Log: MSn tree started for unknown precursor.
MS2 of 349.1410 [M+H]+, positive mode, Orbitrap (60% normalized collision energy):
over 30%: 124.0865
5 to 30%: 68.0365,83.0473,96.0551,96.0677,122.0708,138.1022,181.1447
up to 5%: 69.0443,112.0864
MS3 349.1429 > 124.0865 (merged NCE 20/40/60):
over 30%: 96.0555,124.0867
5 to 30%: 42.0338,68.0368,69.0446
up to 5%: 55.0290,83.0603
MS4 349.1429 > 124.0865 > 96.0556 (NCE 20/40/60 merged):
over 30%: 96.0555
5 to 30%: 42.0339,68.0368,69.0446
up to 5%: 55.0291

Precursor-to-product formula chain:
C17H22ClN4O2+ -(C11H12ClNO2)-> C6H10N3+ -(C2H4)-> C4H6N3+
formula	C17H21ClN4O2
smiles	CCn1ccnc1N1CCN(C(=O)COc2ccc(Cl)cc2)CC1
